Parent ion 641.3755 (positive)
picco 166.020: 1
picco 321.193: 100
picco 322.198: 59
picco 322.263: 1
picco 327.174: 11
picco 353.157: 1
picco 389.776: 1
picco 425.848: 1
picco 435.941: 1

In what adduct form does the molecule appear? [2M+H]+. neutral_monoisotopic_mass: 320.1848. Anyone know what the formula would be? C16H24N4O3. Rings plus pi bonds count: 7. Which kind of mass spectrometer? Bruker timsTOF Pro 2. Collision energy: 20 eV. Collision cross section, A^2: 241.4.
